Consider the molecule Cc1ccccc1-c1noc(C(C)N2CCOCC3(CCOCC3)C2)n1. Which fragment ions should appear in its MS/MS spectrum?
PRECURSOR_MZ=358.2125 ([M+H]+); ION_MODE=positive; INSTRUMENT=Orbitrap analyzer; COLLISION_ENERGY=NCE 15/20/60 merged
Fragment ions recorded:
(70.0648) 0.13 <C4H8N+> | (72.0804) 0.08 <C4H10N+> | (81.0695) 0.03 <C6H9+> | (83.0488) 0.03 <C5H7O+> | (86.0961) 0.10 <C5H12N+> | (100.0754) 0.03 <C5H10NO+> | (102.0910) 0.02 <C5H12NO+> | (198.1489) 1.00 <C11H20NO2+>
